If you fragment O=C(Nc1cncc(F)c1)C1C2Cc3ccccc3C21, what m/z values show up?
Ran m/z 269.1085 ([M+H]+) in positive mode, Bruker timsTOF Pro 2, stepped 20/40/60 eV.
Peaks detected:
Abundant, over 30% | 113.051 [C5H6FN2+],128.063,129.070 [C10H9+],269.109 [C16H14FN2O+]
Less abundant, 5 to 30% | 96.025 [C5H3FN+],114.049,127.055,139.031 [C6H4FN2O+],157.066 [C11H9O+]
Low abundance, up to 5% | 86.041,153.046 [C7H6FN2O+]
CCS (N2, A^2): 171.0
